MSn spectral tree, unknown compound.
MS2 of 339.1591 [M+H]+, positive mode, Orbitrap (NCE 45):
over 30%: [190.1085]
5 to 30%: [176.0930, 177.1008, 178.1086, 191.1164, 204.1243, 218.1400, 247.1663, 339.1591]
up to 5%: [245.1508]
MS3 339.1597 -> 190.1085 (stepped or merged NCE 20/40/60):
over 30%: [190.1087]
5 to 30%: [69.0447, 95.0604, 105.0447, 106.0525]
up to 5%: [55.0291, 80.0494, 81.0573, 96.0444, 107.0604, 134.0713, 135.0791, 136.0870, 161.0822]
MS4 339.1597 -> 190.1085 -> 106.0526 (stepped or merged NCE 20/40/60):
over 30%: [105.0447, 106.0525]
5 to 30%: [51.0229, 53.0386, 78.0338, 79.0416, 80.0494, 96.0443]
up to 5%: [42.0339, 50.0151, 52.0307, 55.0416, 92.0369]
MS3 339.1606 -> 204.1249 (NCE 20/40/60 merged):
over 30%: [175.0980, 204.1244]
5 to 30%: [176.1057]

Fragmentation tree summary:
C14H23N6O2S+ -(C5H11NO2S)-> C9H12N5+
C14H23N6O2S+ -(C4H9NO2S)-> C10H14N5+
Formula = C14H22N6O2S
Smiles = CCS(=O)(=O)N1CCN(c2nnc(-c3cccn3C)n2C)CC1
